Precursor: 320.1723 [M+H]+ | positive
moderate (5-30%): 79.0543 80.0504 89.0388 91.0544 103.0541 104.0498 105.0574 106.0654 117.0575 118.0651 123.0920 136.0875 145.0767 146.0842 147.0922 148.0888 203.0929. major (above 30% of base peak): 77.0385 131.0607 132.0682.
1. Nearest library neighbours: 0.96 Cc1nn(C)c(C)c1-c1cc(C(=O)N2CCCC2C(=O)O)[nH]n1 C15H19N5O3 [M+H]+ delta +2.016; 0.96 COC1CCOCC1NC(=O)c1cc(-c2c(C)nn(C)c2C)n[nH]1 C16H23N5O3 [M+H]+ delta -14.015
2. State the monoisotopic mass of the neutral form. 319.1644
3. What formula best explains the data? C15H21N5O3
4. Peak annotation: 203.0929 C10H11N4O+, 136.0875 C7H10N3+, 80.0504 C5H6N+
5. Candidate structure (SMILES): COC(=O)C(C)(C)NC(=O)c1cc(-c2c(C)nn(C)c2C)n[nH]1
6. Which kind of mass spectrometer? Bruker timsTOF Pro 2
7. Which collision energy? 60 eV
8. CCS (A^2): 187.5
